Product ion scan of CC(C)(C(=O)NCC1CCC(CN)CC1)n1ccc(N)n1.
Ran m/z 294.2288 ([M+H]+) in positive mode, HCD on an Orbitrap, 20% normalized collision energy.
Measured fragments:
| peak_mz | I(rel) |
| :--- | :--- |
| 84.056 | 14 |
| 124.087 | 32 |
| 183.186 | 11 |
| 194.154 | 10 |
| 211.181 | 14 |
| 277.203 | 3 |
| 294.229 | 100 |
